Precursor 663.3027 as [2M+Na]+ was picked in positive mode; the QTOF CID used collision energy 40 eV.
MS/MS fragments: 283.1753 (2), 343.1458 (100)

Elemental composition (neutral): C17H24N2O2S
